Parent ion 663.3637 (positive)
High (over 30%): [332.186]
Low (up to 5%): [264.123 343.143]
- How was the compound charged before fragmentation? [2M+H]+
- Neutral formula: C19H25NO4
- Annotated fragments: 332.186 C19H26NO4+
- Identify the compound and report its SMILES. O=C(O)C1CCN(C(=O)CCc2cccc(OC3CCCC3)c2)C1
- Annotated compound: 1-{3-[3-(cyclopentyloxy)phenyl]propanoyl}pyrrolidine-3-carboxylic acid
- Which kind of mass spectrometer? Bruker timsTOF Pro 2
- CE: 20 eV
- CCS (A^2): 260.2
